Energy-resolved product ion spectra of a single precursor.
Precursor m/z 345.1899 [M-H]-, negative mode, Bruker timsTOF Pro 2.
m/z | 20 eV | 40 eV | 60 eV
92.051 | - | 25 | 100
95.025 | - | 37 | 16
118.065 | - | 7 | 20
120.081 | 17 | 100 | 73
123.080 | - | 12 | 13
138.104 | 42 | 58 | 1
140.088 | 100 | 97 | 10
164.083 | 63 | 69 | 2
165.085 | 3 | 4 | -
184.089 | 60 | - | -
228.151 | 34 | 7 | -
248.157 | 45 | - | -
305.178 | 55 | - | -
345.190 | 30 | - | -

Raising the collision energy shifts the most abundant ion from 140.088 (C8H11FN-) to 92.051 (C6H6N-).
Fragments: 305.178 C16H22FN4O-, 164.083 C8H10N3O-, 140.088 C8H11FN-, 138.104 C7H12N3-, 123.080 C8H11O-, 120.081 C8H10N-, 118.065 C8H8N-, 92.051 C6H6N-
Formula: C16H25F3N4O
Smiles: CC(C)c1nn(C)cc1NC(=O)N(C)C1CCCCC1C(F)(F)F
